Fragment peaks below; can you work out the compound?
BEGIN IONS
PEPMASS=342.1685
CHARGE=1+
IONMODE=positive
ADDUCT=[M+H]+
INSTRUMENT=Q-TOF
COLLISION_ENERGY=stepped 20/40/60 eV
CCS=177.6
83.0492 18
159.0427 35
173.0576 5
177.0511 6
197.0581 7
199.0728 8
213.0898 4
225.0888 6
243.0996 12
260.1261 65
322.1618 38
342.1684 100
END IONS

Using [M+H]+, the arithmetic 342.1685 - 1.0073 gives 341.1612 Da for M.
Of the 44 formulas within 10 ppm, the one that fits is C18H22F3NO2 (+2.8 ppm, RDBE 7).
Breaking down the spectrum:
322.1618 C18H22F2NO2+, loss of hydrogen fluoride (FH)
260.1261 C13H17F3NO+, loss of C5H6O
243.0996 C13H14F3O+, loss of C5H9NO
199.0728 C11H10F3+, loss of C7H13NO2
197.0581 C11H8F3+, loss of C7H15NO2
159.0427 C8H6F3+, loss of C10H17NO2
83.0492 C5H7O+, loss of C13H16F3NO
Candidate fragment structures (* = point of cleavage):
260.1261 *NCC1(c2cccc(C(F)(F)F)c2)CCOCC1
243.0996 *CC1(c2cccc(C(F)(F)F)c2)CCOCC1
83.0492 *C(=O)C1CCC1
Compound: O=C(NCC1(c2cccc(C(F)(F)F)c2)CCOCC1)C1CCC1; Formula: C18H22F3NO2
